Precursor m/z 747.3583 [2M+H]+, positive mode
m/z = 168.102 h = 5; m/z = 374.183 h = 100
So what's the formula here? C18H23N5O4. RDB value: 10. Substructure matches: amide, pyridine, pyrimidine. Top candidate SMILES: Cn1c(=O)c2cc(NC(=O)CCNC(=O)C3CCCC3)cnc2n(C)c1=O. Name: 3-(cyclopentylformamido)-N-{1,3-dimethyl-2,4-dioxo-1H,2H,3H,4H-pyrido[2,3-d]pyrimidin-6-yl}propanamide. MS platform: Bruker timsTOF Pro 2. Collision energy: 20 eV. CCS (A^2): 264.3.
